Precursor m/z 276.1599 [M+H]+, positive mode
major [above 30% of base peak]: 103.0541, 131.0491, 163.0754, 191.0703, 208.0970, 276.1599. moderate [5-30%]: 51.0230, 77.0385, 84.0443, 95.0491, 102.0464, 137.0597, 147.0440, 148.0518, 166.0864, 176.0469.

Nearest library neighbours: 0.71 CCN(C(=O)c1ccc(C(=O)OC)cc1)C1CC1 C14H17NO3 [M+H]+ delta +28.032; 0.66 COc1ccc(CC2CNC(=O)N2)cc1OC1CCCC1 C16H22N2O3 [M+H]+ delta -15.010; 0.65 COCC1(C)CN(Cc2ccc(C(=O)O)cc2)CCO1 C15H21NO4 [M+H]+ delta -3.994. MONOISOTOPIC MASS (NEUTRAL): 275.1521. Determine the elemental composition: C16H21NO3. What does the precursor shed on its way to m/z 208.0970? C5H8. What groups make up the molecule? lactam; methoxy; benzene ring. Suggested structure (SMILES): COc1ccc(C2CNC(=O)C2)cc1OC1CCCC1. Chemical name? Rolipram. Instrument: Orbitrap ID-X, MSn scans merged into one pseudo-MS2. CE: stepped or merged NCE 20/30/40/60.
